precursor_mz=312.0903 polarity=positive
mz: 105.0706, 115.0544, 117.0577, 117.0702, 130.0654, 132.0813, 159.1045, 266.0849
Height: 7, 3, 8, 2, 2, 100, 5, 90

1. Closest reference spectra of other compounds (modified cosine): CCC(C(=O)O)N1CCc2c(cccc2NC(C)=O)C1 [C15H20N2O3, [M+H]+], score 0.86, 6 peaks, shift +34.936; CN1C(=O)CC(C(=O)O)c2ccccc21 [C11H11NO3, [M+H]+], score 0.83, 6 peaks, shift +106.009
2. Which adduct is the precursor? [M+H]+
3. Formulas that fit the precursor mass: C11H19Cl2F4N (-0.1 ppm), C14H17NO5S (+0.9 ppm), C16H19Cl2NO (-4.3 ppm), C18H9N5O (+7.4 ppm), C14H18ClN3OS (-9.3 ppm); 54 CHNOPSFCl formulas within 10 ppm
4. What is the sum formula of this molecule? C14H17NO5S
5. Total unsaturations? 7
6. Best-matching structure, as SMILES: CC(C(=O)N1CCc2ccccc2C1C(=O)O)S(C)(=O)=O
7. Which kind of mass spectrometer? Bruker timsTOF Pro 2
8. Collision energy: 20/40/60 eV combined
9. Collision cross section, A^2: 165.5
